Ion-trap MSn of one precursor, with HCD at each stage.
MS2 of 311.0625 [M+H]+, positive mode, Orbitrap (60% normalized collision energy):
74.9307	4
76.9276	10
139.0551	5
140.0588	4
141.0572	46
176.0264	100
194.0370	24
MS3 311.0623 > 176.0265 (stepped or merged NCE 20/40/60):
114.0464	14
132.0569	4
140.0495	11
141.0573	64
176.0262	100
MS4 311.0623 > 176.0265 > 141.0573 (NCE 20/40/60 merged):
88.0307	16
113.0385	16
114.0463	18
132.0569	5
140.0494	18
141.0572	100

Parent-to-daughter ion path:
C14H16ClN2O2S+ -(C4H9NO2S)-> C10H7ClN+ -(Cl)-> C10H7N+
Question: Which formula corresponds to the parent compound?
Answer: C14H15ClN2O2S
Question: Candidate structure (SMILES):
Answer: O=S1(=O)CCC(NCc2ccc(Cl)c3cccnc23)C1
Question: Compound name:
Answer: 3-{[(5-chloroquinolin-8-yl)methyl]amino}-1lambda6-thiolane-1,1-dione
